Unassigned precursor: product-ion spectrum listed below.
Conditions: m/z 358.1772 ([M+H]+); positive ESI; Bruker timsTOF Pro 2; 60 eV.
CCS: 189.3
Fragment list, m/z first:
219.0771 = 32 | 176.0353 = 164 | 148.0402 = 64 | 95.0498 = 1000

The [M+H]+ assignment implies a neutral mass of 358.1772 - 1.0073 = 357.1699 Da.
53 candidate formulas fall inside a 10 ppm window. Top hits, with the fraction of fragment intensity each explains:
C16H24FN3O5 -0.2 ppm, 100%
C12H23N9O2S +1.1 ppm, 100%
C19H23N3O4 +3.0 ppm, 100%
C14H24ClN7O2 +5.4 ppm, 100%
Candidate C19H23N3O4 preferred (+3.0 ppm, RDBE 10); candidates such as C16H24FN3O5 achieve the same coverage only with more heteroatom kinds.
Formulas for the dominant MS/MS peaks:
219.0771 C11H11N2O3+, loss of C8H13NO
176.0353 C9H6NO3+, loss of C10H18N2O
148.0402 C8H6NO2+, loss of C11H18N2O2
95.0498 C6H7O+, loss of C13H17N3O3
Structural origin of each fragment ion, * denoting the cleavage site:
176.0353 *C(=O)c1ccc2c(c1)NC(=O)CO2
148.0402 *c1ccc2c(c1)NC(=O)CO2
95.0498 *Cc1ccc(C)o1
Taken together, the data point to CN(C)CCN(Cc1ccc(C)o1)C(=O)c1ccc2c(c1)NC(=O)CO2 (C19H23N3O4).
